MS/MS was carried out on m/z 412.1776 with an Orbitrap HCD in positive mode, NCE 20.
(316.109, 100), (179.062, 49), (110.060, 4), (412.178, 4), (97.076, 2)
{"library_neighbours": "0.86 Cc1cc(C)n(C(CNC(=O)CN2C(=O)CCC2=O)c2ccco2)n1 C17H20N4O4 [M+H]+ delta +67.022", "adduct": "[M+H]+", "formula": "C23H26ClN3O2", "fragments": "316.109 C18H19ClNO2+, 179.062 C11H12Cl+, 110.060 C6H8NO+", "smiles": "c1ccoc1C(CNC(=O)C1(c2ccc(Cl)cc2)CCCC1)n1nc(C)cc1C"}
